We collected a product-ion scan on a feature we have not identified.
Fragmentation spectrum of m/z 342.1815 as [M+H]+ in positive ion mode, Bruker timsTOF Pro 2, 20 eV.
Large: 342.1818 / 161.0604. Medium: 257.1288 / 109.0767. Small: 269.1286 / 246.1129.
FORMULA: C19H23N3O3
SMILES: COc1ccc2oc(CNC3CCOC3c3cnn(C)c3C)cc2c1
